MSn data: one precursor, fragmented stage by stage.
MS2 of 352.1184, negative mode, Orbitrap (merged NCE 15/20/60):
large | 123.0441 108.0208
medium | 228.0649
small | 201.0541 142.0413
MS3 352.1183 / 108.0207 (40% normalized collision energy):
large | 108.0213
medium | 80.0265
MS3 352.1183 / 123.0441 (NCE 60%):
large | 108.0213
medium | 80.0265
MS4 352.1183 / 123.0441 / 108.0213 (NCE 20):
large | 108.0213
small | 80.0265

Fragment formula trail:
C20H18NO5-, minus C14H14NO3 gives C6H4O2-
Q: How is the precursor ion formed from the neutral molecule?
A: [M-H]-
Q: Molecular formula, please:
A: C20H19NO5
Q: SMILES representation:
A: COC(=O)c1ccc(C(=O)NCC#CCOc2ccccc2OC)cc1
